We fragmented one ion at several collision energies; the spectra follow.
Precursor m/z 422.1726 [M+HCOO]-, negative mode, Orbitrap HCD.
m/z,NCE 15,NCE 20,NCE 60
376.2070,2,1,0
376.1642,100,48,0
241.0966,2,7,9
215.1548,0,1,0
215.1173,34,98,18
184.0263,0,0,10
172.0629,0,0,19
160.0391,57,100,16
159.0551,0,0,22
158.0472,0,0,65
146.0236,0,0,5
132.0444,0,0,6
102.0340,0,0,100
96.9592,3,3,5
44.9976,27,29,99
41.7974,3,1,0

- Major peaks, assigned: 159.0551 C9H7N2O-
- Predicted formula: C22H23N3O3
- Structure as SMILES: CC(C)Cn1nc(CC(=O)NCC(=O)c2ccccc2)c2ccccc2c1=O
- Structure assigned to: EiM08-38448
